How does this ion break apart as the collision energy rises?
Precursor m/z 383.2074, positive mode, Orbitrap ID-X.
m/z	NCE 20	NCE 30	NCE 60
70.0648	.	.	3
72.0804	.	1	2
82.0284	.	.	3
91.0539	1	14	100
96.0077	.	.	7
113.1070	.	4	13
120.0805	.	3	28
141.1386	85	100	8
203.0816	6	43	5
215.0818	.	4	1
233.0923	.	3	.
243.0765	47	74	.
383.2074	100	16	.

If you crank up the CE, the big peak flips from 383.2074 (C21H27N4O3+) to 91.0539 (C7H7+).
1. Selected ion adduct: [M+H]+
2. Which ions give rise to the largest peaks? 243.0765 C13H11N2O3+; 203.0816 C11H11N2O2+; 141.1386 C8H17N2+; 120.0805 C8H10N+; 113.1070 C6H13N2+; 91.0539 C7H7+
3. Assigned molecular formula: C21H26N4O3
4. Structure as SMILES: O=C(Cn1c(=O)ccn(Cc2ccccc2)c1=O)N1CCC(N2CCCC2)C1
